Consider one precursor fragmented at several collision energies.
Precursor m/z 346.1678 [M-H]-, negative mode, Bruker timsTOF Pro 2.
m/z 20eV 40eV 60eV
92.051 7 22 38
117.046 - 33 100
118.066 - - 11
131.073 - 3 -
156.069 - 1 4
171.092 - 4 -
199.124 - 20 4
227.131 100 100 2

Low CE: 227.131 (C13H15N4-) most intense. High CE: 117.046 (C7H5N2-) most intense.
Fragments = 227.131 C13H15N4-; 117.046 C7H5N2-; 92.051 C6H6N-
Formula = C20H21N5O
Smiles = c1(NC(=O)Nc2ccccc2)ccc(-c2nnc3n2CCCCC3)cc1
